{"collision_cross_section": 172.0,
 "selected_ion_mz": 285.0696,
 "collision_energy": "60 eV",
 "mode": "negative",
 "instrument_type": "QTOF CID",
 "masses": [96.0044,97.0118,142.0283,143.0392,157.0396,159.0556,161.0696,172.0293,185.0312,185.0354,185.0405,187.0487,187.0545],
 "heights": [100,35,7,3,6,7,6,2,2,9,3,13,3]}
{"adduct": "[M-H]-", "neutral_mass": "286.0776", "precursor_ion": "C15H13N2O2S-", "fragments": "187.0487 C10H7N2O2-, 159.0556 C9H7N2O-, 142.0283 C9H4NO-, 97.0118 C5H5S-, 96.0044 C5H4S-", "formula": "C15H14N2O2S", "rdbe": "10", "groups": "amide; lactam; benzene ring; thiophene", "smiles": "c1(CC(=O)Nc2ccc3c(c2)CCC(=O)N3)cccs1"}
